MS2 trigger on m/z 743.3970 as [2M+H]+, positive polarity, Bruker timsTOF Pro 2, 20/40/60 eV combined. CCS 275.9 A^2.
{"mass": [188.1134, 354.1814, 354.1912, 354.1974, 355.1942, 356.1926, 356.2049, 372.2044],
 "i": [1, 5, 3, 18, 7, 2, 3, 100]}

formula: C19H25N5O3
precursor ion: C38H51N10O6+
fragments: 372.2044 C19H26N5O3+
groups: amide, alcohol, pyridine, piperidine
smiles: CC(O)C(NC(=O)C1CC1)c1nc(-c2ccnc(N3CCCCC3)c2)no1
name: N-(2-hydroxy-1-{3-[2-(piperidin-1-yl)pyridin-4-yl]-1,2,4-oxadiazol-5-yl}propyl)cyclopropanecarboxamide
